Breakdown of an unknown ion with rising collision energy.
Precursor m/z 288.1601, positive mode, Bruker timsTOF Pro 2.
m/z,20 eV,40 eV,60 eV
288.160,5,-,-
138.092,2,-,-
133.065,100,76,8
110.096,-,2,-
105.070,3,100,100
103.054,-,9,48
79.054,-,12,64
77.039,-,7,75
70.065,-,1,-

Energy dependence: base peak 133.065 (C9H9O+) at low CE -> 105.070 (C8H9+) at high CE.
PRECURSOR_TYPE:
[M+H]+
Which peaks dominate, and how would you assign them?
133.065 C9H9O+; 105.070 C8H9+; 103.054 C8H7+; 79.054 C6H7+; 77.039 C6H5+
Anyone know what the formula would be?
C17H21NO3
Report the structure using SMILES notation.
Cc1cc(C)cc(C(=O)OCC2CC(=O)N(C3CC3)C2)c1
